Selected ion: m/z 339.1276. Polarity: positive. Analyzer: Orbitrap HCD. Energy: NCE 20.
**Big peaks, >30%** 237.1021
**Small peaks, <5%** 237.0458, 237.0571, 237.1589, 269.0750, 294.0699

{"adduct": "[M+H]+", "neutral_mass": "338.1201", "formula": "C18H18N4OS", "fragments": "237.1021 C15H13N2O+", "smiles": "C(=S)(NCC)Nn1c(-c2ccc(C)cc2)nc2ccccc2c1=O"}
